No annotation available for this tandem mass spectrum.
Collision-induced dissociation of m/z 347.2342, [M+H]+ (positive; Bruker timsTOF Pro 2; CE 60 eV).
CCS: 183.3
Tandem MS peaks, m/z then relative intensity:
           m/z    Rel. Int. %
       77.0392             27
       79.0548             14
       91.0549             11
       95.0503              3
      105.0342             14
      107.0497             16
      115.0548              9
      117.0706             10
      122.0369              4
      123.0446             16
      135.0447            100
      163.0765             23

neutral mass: 346.2256
precursor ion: C20H31N2O3+
fragments: 163.0765 C10H11O2+; 135.0447 C8H7O2+; 123.0446 C7H7O2+; 107.0497 C7H7O+; 105.0342 C7H5O+; 91.0549 C7H7+; 79.0548 C6H7+; 77.0392 C6H5+
diagnostic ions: 91.0549 = benzyl/tropylium; 77.0392 = phenyl
formula: C20H30N2O3
rdbe: 7
smiles: CC(C)C(=O)N1CCC(NCc2cccc3c2OCCCO3)C(C)C1
name: 1-(4-{[(3,4-dihydro-2H-1,5-benzodioxepin-6-yl)methyl]amino}-3-methylpiperidin-1-yl)-2-methylpropan-1-one
